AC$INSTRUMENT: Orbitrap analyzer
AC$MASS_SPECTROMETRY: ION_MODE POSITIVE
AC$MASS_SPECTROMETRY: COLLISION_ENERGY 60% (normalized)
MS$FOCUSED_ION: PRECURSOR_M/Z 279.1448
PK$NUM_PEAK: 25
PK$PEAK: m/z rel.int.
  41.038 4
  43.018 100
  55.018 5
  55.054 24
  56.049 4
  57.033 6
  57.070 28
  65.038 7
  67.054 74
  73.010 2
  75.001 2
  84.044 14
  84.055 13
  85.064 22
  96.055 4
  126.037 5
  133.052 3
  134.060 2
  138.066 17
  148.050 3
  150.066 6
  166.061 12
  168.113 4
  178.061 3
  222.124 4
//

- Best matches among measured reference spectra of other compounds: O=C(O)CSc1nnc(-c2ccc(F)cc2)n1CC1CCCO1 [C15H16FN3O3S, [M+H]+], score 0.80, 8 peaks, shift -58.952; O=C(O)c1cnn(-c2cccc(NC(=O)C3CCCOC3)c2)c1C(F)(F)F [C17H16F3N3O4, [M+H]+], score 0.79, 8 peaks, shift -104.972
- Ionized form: [M+H]+
- If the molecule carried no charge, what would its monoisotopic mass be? 278.1379
- Provide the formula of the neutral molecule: C13H18N4O3
- Indicative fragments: 57.070 = butyl cation
- Annotated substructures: amide, lactam, pyrazole
- Structure, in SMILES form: O=C1CC(C(=O)Nc2cnn(CC3CCCO3)c2)CN1
